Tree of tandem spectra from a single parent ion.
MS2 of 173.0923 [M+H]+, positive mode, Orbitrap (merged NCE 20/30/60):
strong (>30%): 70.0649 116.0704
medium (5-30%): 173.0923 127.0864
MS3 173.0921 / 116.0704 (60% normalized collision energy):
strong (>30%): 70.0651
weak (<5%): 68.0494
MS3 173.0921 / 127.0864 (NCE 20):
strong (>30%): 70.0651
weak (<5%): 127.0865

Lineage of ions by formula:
C7H13N2O3+, minus C2H3NO gives C5H10NO2+
C7H13N2O3+, minus CH2O2 gives C6H11N2O+
- Give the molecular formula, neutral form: C7H12N2O3
- What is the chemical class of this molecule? Amino acids, peptides, and analogues
- NPClassifier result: Amino acids and Peptides > Small peptides
- Deduced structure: NCC(=O)N1CCCC1C(=O)O
- Substance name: Glycyl-L-proline
- Organisms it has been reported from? Homo sapiens
